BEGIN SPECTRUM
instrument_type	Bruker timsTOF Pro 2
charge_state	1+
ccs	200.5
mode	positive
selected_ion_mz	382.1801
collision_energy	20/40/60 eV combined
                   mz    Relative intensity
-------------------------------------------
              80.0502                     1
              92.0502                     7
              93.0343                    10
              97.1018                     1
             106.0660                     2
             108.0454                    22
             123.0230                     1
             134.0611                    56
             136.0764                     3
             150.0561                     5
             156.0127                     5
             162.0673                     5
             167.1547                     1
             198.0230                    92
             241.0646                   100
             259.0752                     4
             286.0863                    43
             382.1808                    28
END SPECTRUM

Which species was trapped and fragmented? [M+H]+
Chemical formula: C18H27N3O4S
Structure, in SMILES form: CC(=O)Nc1ccc(S(=O)(=O)N(C)CC(=O)NC2CCCCCC2)cc1
